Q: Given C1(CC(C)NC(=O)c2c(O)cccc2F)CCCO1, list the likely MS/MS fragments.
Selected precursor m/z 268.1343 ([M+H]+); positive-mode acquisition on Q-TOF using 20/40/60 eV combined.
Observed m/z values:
STRONG (above 30% of base peak): 139.020 156.046 268.135
MEDIUM (5-30%): 71.050 83.030 95.086 130.123 182.062
WEAK (below 5%): 67.055 93.071 111.025 113.097
